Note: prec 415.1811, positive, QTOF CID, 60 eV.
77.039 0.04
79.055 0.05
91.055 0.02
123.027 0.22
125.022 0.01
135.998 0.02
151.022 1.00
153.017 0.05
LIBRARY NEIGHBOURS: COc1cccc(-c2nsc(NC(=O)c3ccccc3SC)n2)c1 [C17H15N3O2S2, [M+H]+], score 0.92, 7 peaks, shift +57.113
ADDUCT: [M+H]+
FORMULA: C21H26N4O3S
FRAGMENTS: 151.022 C8H7OS+, 123.027 C7H7S+, 79.055 C6H7+, 77.039 C6H5+
SMILES: CSc1ccccc1C(=O)N1CCCC(CNC(=O)c2c(C)c(C)n[nH]c2=O)C1
